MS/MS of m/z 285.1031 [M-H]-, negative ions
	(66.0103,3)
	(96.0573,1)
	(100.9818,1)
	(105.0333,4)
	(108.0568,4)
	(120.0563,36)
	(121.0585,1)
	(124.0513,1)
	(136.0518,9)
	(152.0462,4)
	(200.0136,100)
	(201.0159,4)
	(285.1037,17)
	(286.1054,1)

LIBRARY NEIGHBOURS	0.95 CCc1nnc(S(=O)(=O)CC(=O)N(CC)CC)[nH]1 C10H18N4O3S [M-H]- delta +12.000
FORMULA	C11H18N4O3S
FRAGMENTS	200.0136 C6H6N3O3S-
SMILES	CCc1nnc(S(=O)(=O)CC(=O)N2CCCCC2)[nH]1
NAME	2-[(5-ethyl-4H-1,2,4-triazol-3-yl)sulfonyl]-1-(piperidin-1-yl)ethan-1-one
INSTRUMENT	Bruker timsTOF Pro 2
COLLISION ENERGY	20/40/60 eV combined
CCS	163.9
